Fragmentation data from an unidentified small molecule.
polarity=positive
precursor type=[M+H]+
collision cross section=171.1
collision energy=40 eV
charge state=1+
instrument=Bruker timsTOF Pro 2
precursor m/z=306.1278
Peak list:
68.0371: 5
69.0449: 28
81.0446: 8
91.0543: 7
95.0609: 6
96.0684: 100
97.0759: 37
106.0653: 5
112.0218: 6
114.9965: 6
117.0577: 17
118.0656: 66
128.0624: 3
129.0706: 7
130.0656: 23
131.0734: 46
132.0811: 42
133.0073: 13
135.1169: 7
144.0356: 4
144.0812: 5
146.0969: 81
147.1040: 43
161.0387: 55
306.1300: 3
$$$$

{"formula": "C15H19N3O2S", "smiles": "CCn1cc(S(=O)(=O)N2CCCCc3ccccc32)cn1"}
